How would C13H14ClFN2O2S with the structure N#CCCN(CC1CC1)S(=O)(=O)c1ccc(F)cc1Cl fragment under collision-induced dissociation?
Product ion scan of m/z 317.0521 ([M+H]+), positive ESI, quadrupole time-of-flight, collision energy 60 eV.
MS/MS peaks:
94.0655[11] 106.0661[21] 108.9846[19] 116.9910[18] 128.9907[100] 144.9860[24] 156.9972[16]
